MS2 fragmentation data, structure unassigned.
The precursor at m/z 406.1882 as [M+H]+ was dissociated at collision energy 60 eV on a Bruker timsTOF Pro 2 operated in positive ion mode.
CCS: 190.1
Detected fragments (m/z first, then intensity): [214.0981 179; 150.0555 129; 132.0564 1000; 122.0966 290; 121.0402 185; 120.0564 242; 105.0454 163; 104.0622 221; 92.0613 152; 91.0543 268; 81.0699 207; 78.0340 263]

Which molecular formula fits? C22H23N5O3. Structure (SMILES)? O=[N+]([O-])c1ccc(CCN2CC3CCCC3(c3nc(-c4cccnc4)no3)C2)cc1.
